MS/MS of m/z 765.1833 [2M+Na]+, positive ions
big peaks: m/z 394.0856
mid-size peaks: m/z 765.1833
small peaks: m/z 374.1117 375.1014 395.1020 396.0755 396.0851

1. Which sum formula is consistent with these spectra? C17H22ClNO4S
2. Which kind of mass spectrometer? Bruker timsTOF Pro 2
3. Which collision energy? 20 eV
4. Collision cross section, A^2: 261.7
